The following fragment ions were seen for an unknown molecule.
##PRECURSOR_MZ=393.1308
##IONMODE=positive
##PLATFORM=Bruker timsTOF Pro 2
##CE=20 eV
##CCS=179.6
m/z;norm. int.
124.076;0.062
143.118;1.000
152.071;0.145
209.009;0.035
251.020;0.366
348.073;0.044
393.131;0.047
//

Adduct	[M+H]+
Neutral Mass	392.1227
Precursor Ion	C16H21ClF3N4O2+
Fragments	348.073 C14H14ClF3N3O2+; 251.020 C9H7ClF3N2O+; 152.071 C8H10NO2+; 143.118 C7H15N2O+
Neutral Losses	C2H7N (dimethylamine or ethylamine) to 348.073
Formula	C16H20ClF3N4O2
Rdbe	7
Groups	amide; pyridine; pyrrolidine; trifluoromethyl; aryl chloride
Smiles	CN(C)C(=O)C1CCCN1C(=O)CCNc1ncc(C(F)(F)F)cc1Cl
